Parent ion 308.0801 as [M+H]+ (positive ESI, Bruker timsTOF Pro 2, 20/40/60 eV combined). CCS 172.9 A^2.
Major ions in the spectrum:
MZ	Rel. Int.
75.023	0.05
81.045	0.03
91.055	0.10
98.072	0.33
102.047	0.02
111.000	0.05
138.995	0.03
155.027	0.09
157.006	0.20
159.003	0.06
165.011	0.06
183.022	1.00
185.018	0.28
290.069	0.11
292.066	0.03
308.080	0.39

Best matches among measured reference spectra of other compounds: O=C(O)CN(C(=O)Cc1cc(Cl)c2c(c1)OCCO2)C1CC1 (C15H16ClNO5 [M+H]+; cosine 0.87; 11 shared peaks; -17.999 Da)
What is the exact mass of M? 307.0724
Molecular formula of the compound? C14H14ClN3O3
Annotated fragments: 290.069 C14H13ClN3O2+; 183.022 C9H8ClO2+; 157.006 C7H6ClO2+; 98.072 C4H8N3+; 91.055 C7H7+
Functional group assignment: amide; benzene ring; pyrazole; aryl chloride
Enter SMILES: C(=O)(Cc1cc(Cl)c2c(c1)OCCO2)Nc1ccn(C)n1
